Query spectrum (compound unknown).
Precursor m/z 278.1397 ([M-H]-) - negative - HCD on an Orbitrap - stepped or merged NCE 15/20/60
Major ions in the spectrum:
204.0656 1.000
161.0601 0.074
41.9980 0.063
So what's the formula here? C15H21NO4. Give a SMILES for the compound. CC(c1ccccc1)C(NC(=O)OC(C)(C)C)C(=O)O.
